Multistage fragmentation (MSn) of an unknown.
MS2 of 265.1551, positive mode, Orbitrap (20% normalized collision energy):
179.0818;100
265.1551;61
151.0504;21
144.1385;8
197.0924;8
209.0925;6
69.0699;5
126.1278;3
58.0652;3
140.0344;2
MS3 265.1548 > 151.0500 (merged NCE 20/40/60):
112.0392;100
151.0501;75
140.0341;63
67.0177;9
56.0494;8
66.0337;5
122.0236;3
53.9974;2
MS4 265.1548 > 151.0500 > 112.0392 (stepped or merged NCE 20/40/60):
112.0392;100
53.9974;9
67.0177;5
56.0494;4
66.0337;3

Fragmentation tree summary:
C14H21N2O3+ -(C7H14O)-> C7H7N2O2+ -(C2HN)-> C5H6NO2+
{"adduct": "[M+H]+", "formula": "C14H20N2O3", "smiles": "CC(C)C1CN(C(=O)c2ncccc2O)CCCO1"}
